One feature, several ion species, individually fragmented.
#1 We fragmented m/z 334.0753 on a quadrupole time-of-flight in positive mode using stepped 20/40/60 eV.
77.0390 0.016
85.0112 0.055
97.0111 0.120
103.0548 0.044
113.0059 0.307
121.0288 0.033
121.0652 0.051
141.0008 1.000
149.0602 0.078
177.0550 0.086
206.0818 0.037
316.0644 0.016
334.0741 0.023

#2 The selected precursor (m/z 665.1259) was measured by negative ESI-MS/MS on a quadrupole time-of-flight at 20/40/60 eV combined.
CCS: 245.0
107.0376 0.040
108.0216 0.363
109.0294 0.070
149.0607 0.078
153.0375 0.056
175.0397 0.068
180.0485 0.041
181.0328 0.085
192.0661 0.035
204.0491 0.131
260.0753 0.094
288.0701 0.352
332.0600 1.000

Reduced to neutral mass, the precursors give 333.0680 from 334.0753 as [M+H]+, 333.0666 from 665.1259 as [2M-H]-.
Question: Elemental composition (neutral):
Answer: C16H15NO5S
Question: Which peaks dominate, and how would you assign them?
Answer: from the [2M-H]- precursor, 332.0600 C16H14NO5S-; 288.0701 C15H14NO3S-; 260.0753 C14H14NO2S-; 181.0328 C9H9O2S-; 108.0216 C6H4O2-
Question: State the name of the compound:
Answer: 5-{[(3-methyl-2,3-dihydro-1,4-benzodioxin-2-yl)formamido]methyl}thiophene-2-carboxylic acid
Question: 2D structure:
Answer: CC1Oc2ccccc2OC1C(=O)NCc1ccc(C(=O)O)s1
